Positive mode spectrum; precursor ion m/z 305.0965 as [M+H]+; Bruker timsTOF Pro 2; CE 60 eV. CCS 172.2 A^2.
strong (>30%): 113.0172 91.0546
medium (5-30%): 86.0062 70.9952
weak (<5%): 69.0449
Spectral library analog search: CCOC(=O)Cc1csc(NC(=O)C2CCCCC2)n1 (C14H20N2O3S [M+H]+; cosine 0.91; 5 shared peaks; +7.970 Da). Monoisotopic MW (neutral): 304.0882. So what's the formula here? C15H16N2O3S. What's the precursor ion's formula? C15H17N2O3S+. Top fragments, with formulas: 113.0172 C4H5N2S+; 91.0546 C7H7+; 86.0062 C3H4NS+. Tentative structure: CCOC(=O)Cc1csc(NC(=O)Cc2ccccc2)n1.
